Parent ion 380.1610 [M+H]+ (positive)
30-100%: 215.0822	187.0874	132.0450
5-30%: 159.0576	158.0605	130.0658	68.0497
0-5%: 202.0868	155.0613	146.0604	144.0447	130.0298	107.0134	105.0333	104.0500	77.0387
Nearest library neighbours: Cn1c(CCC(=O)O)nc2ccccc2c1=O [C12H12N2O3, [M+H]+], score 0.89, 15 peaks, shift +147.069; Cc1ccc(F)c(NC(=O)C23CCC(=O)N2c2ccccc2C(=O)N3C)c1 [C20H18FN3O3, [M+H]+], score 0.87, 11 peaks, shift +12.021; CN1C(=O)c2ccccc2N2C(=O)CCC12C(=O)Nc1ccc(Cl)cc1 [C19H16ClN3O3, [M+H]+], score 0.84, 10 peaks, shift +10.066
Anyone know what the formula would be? C21H21N3O4
Unsaturation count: 13
Best-matching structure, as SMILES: C(CC(=O)Nc1ccc2c(c1)OCCCO2)c1nc2ccccc2c(=O)n1C
Common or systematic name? N-(3,4-dihydro-2H-1,5-benzodioxepin-7-yl)-3-(3-methyl-4-oxo-3,4-dihydroquinazolin-2-yl)propanamide
Which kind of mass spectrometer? Bruker timsTOF Pro 2
Collision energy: 60 eV
CCS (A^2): 196.7
